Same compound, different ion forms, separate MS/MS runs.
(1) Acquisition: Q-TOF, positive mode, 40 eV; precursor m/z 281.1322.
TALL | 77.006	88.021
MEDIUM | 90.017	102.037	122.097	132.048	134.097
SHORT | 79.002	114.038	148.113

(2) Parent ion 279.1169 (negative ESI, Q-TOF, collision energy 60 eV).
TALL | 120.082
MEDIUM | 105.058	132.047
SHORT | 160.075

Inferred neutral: 280.1249 from 281.1322 as [M+H]+, 280.1242 from 279.1169 as [M-H]-
FORMULA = C14H20N2O2S
FRAGMENTS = from the [M+H]+ precursor, 134.097 C9H12N+; 132.048 C5H10NOS+; 102.037 C4H8NS+; 88.021 C3H6NS+; 77.006 C2H5OS+
SMILES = CCc1cccc(NC(=O)CN2CCS(=O)CC2)c1
NAME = N-(3-ethylphenyl)-2-(1-oxo-1lambda4-thiomorpholin-4-yl)acetamide
